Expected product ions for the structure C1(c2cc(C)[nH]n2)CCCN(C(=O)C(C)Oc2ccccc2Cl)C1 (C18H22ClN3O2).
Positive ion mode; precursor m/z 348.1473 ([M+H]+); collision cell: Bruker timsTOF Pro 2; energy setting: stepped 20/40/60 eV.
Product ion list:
133.0768:17[C8H9N2+] 134.0844:36[C8H10N2+] 135.0917:24[C8H11N2+] 164.1189:95[C9H14N3+] 166.1343:25[C9H16N3+] 192.1498:21[C11H18N3+] 220.1448:69[C12H18N3O+] 348.1477:100[C18H23ClN3O2+]
